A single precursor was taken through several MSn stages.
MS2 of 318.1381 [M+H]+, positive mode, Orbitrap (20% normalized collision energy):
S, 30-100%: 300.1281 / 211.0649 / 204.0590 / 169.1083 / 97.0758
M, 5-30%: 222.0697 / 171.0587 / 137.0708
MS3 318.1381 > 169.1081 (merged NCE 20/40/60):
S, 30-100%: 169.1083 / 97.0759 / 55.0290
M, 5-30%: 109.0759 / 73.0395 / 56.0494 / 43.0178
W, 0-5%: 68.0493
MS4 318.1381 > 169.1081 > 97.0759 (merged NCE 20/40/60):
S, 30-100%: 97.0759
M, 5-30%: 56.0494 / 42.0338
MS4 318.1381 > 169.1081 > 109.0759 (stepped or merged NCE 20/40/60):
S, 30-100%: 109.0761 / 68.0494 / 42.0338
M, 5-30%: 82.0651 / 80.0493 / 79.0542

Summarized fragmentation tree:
C15H20N5OS+ -(C8H7NS)-> C7H13N4O+ -(C2H4N2O)-> C5H9N2+
C15H20N5OS+ -(C8H7NS)-> C7H13N4O+ -(CH4N2O)-> C6H9N2+
What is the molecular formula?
C15H19N5OS
Structure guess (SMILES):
Cc1cccc(NC(=S)NNC(=O)Cn2nc(C)cc2C)c1
State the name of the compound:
2-[(3,5-dimethyl-1H-pyrazol-1-yl)acetyl]-N-(3-methylphenyl)hydrazinecarbothioamide
